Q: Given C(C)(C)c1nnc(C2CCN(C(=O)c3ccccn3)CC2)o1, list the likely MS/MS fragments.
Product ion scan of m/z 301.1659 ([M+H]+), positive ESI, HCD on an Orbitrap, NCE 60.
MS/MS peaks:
**30-100%** 96.044 [C5H6NO+]
**5-30%** 78.033 [C5H4N+],82.065 [C5H8N+],124.039
**0-5%** 106.028 [C6H4NO+]
